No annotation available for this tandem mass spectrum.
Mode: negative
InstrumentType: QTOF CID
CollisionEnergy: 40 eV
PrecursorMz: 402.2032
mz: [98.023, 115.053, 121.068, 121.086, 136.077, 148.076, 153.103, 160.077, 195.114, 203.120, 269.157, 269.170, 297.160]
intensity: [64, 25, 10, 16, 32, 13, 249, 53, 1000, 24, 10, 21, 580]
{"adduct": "[M+HCOO]-", "fragments": "297.160 C18H21N2O2-; 195.114 C10H15N2O2-; 153.103 C8H13N2O-", "formula": "C20H27N3O3", "rdbe": "9", "smiles": "CC(=O)NC(CC(=O)N1CC(=O)NC2CCCCC21)c1ccc(C)cc1"}
